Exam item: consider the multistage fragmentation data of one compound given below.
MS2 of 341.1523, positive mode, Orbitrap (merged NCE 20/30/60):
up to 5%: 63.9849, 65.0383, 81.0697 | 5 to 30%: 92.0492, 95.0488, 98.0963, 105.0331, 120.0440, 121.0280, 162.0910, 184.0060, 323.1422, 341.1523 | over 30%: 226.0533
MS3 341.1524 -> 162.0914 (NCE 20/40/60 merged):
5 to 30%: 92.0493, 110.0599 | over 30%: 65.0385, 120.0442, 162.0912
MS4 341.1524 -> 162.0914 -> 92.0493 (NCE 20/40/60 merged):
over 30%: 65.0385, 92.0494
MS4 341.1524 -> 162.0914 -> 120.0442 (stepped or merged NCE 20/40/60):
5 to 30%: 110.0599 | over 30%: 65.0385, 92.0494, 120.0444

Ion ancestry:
C16H25N2O4S+ -(C6H13NO3S)-> C10H12NO+ -(C4H6O)-> C6H6N+
C16H25N2O4S+ -(C6H13NO3S)-> C10H12NO+ -(C3H6)-> C7H6NO+
ADDUCT	[M+H]+
FORMULA	C16H24N2O4S
SMILES	CC(C)NS(=O)(=O)c1ccc(C(=O)N2CCC(C)C(O)C2)cc1
